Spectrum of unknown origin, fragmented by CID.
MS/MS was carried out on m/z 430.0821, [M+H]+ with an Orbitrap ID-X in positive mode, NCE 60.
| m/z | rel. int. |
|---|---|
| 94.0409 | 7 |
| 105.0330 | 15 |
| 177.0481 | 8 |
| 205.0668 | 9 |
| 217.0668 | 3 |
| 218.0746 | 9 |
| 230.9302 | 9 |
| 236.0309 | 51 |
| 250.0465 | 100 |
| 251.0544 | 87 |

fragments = 250.0465 C11H12N3S2+, 236.0309 C10H10N3S2+, 205.0668 C10H11N3S+, 105.0330 C7H5O+
formula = C19H19N5OS3
rdbe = 13
groups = amide; aniline nitrogen; thioether; benzene ring; thiophene; pyrimidine
smiles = CSc1nc(NNC(=S)NC(=O)c2ccccc2)c2c3c(sc2n1)CCCC3
